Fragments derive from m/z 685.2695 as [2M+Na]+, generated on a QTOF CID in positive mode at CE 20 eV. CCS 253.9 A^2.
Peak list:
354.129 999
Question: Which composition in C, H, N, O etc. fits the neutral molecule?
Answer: C16H20F3NO3
Question: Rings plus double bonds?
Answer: 6
